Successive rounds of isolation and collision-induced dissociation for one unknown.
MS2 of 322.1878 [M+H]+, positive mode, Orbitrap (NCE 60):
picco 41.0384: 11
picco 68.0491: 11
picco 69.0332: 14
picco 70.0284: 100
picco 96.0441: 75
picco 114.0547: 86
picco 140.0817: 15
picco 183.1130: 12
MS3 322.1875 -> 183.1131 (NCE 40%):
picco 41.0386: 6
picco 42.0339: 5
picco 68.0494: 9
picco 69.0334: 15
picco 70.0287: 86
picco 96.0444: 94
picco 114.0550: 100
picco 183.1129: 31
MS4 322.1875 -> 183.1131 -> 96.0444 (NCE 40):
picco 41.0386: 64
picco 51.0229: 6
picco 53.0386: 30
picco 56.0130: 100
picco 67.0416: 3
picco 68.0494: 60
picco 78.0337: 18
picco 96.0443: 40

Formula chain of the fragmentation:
C15H24N5O3+ -(C6H9N3O)-> C9H15N2O2+ -(C4H9NO)-> C5H6NO+
{"formula": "C15H23N5O3", "smiles": "CN(C)c1ccc(OC2CCN(C(=O)N3CCOCC3)C2)nn1"}
